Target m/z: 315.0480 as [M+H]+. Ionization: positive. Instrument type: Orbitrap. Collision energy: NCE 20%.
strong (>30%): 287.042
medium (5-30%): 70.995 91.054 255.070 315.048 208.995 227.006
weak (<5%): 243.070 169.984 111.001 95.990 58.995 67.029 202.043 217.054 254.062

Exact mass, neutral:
314.0408
Proposed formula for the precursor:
C13H11N6S2+
What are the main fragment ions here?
91.054 C7H7+
What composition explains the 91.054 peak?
C7H7+
Which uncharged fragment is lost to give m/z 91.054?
C6H4N6S2
Are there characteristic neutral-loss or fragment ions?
91.054 = benzyl/tropylium
What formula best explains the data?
C13H10N6S2
What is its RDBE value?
12
Which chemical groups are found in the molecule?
benzene ring
Candidate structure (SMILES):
Cc1nnsc1-c1nn2c(Cc3ccccc3)nnc2s1
What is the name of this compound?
3-benzyl-6-(4-methyl-1,2,3-thiadiazol-5-yl)[1,2,4]triazolo[3,4-b][1,3,4]thiadiazole
